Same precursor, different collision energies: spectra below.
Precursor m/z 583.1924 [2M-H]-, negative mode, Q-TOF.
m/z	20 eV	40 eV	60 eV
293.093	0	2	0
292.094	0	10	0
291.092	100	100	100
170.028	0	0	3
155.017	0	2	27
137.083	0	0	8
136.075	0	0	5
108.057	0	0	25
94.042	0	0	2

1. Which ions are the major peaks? 291.092 C13H15N4O2S-; 155.017 C7H7O2S-; 108.057 C5H6N3-
2. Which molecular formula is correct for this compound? C13H16N4O2S
3. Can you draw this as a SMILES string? c1nnc(C2CCN(S(=O)(=O)c3ccc(C)cc3)C2)[nH]1
